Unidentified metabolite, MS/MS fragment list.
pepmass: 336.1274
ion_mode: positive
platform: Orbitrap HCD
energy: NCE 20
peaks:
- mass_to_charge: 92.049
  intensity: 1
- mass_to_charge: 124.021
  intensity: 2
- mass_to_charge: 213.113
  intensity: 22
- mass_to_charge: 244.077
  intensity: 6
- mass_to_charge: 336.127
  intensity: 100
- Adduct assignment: [M+H]+
- neutral_monoisotopic_mass: 335.1205
- Exercise: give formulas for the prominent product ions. 244.077 C12H12N4S+, 213.113 C12H13N4+
- What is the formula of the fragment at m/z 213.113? C12H13N4+
- Which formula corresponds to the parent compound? C18H17N5S
- double_bond_equivalents: 13
- Functional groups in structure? thioether, benzene ring, pyridine, indole
- Compound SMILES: c1(SCc2cccnc2)nnc(-c2c[nH]c3ccccc23)n1CC
